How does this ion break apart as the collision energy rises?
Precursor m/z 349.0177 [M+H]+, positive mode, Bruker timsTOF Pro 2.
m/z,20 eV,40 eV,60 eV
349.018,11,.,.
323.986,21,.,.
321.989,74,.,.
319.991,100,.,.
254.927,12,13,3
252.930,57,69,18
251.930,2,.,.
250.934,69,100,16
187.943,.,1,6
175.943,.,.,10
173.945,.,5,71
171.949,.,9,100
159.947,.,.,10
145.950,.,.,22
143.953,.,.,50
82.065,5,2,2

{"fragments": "319.991 C12H12Cl2NO3S+; 250.934 C8H5Cl2O3S+", "formula": "C13H14Cl2N2O3S", "smiles": "CS(=O)(=O)c1cc(C(=O)NC2C3CNCC32)c(Cl)cc1Cl"}
